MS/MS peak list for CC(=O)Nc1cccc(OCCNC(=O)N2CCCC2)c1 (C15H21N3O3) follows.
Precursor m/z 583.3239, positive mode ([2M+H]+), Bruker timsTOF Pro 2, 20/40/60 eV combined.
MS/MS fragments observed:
72.0806 (3), 98.0594 (4), 141.1026 (34), 179.0822 (2), 221.0930 (3), 250.1565 (2), 292.1658 (100)
CCS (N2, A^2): 222.4
